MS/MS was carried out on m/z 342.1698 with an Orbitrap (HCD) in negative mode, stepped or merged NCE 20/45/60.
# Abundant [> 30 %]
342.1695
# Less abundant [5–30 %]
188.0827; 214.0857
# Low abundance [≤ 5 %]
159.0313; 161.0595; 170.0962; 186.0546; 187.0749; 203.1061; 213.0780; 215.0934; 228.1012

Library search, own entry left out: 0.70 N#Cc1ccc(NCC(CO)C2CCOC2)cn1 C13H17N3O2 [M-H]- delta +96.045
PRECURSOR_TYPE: [M-H]-
Monoisotopic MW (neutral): 343.1784
Possible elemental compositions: C13H22FN7O3 (+0.8 ppm), C10H27Cl2N9 (+1.3 ppm), C12H29N3O6S (-1.8 ppm), C13H30NO7P (+3.2 ppm), C20H25NO4 (-3.7 ppm); 19 CHNOPSFCl formulas within 5 ppm
Which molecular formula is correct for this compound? C20H25NO4
Write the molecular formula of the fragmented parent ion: C20H24NO4-
Interpreted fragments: 215.0934 C13H13NO2-, 214.0857 C13H12NO2-, 188.0827 C12H12O2-, 186.0546 C11H8NO2-, 161.0595 C10H9O2-, 159.0313 C9H5NO2-
Equivalents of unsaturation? 9
Structural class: Phenol ethers / Anisoles
Top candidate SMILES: COc1ccc(C2(C#N)CCC(C(=O)O)CC2)cc1OC1CCCC1
Common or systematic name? Cilomilast
